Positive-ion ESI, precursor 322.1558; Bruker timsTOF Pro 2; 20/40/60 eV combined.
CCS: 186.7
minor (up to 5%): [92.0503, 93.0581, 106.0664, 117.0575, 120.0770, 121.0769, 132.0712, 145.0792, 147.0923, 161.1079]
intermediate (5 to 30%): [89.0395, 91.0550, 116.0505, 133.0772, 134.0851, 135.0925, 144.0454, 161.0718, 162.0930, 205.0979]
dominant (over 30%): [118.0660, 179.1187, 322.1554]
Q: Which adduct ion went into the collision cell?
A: [M+H]+
Q: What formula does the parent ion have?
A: C19H20N3O2+
Q: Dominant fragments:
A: 179.1187 C10H15N2O+, 135.0925 C8H11N2+, 118.0660 C8H8N+
Q: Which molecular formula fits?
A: C19H19N3O2
Q: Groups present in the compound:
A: amide, aniline nitrogen, benzene ring, indole, morpholine
Q: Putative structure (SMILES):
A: O=C(Nc1cccc(N2CCOCC2)c1)c1cc2ccccc2[nH]1
